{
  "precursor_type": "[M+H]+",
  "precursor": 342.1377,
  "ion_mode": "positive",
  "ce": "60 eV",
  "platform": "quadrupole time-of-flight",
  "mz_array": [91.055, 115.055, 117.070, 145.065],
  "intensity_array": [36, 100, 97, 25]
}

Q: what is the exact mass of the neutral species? 341.1295. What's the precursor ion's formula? C19H21ClN3O+. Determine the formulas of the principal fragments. 117.070 C9H9+, 115.055 C9H7+, 91.055 C7H7+. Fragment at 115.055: C9H7+. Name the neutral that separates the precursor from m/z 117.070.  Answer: C10H12ClN3O. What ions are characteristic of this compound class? 91.055 = benzyl/tropylium. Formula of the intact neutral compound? C19H20ClN3O. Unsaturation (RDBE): 11. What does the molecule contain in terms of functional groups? amide, aniline nitrogen, benzene ring, pyridine, piperazine, aryl chloride. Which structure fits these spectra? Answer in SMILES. O=C(c1cccc2c1CCC2)N1CCN(c2ncccc2Cl)CC1.
